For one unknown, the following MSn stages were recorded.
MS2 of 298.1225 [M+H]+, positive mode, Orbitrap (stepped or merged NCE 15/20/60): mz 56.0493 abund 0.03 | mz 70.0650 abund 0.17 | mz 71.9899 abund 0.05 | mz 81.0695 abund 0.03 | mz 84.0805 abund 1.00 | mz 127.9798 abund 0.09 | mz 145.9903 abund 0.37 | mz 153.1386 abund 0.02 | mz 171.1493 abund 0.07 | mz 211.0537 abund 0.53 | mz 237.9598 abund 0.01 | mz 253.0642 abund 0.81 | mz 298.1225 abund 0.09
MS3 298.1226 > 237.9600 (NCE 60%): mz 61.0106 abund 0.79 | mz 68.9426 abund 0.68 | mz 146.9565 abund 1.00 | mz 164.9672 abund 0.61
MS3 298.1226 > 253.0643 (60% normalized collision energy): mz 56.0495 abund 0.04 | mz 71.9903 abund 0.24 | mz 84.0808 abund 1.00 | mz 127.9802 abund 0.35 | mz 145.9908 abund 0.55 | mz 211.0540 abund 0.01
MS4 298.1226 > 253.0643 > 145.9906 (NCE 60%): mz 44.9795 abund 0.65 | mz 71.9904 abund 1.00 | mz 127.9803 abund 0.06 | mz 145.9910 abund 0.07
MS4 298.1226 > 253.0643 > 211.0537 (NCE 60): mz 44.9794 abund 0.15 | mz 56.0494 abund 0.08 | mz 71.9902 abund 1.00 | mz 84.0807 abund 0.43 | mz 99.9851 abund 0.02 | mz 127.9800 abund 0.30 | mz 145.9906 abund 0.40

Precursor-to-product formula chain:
C13H20N3O3S+ -(C2H7N)-> C11H13N2O3S+ -(C2H2O)-> C9H11N2O2S+
Question: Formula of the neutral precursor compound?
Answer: C13H19N3O3S
Question: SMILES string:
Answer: CCNC(=O)CC1CCCCN1C(=O)c1csc(=O)[nH]1
